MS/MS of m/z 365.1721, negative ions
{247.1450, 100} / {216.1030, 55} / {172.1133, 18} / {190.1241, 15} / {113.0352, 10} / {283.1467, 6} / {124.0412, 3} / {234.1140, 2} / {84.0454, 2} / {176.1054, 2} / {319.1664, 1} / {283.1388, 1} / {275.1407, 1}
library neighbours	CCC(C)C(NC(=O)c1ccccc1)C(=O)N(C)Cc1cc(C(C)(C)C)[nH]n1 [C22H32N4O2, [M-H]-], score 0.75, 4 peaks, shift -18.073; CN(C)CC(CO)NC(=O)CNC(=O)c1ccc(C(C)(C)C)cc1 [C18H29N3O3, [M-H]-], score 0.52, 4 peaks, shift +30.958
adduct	[M+HCOO]-
candidate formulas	C17H24N2O4 (+0.9 ppm), C7H23ClF2N10 (-7.7 ppm), C15H23F3N2O2 (+8.5 ppm), C13H20N8O2 (+9.3 ppm); 27 CHNOPSFCl formulas within 10 ppm
formula	C17H24N2O4
precursor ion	C18H25N2O6-
smiles	CC(C)(C)c1ccc(C(=O)NCC(=O)N2CC(O)C(O)C2)cc1
name	4-tert-butyl-N-[2-(3,4-dihydroxypyrrolidin-1-yl)-2-oxoethyl]benzamide
instrument	Bruker timsTOF Pro 2
collision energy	40 eV
ccs	199.8
